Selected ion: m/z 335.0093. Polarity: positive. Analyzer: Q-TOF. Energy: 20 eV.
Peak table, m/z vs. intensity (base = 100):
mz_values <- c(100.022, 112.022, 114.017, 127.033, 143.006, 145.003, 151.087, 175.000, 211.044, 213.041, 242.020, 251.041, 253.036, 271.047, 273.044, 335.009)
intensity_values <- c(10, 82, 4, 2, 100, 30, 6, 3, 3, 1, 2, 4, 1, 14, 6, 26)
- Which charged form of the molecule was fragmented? [M+H]+
- Uncharged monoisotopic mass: 334.0013
- Write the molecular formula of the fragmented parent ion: C12H13ClFN2O2S2+
- m/z 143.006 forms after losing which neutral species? C5H8N2O2S2
- Identify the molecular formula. C12H12ClFN2O2S2
- Detected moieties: sulfonamide, benzene ring, thiazole, aryl fluoride, aryl chloride
- Proposed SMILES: Cc1cnc(CNS(=O)(=O)Cc2ccc(F)c(Cl)c2)s1
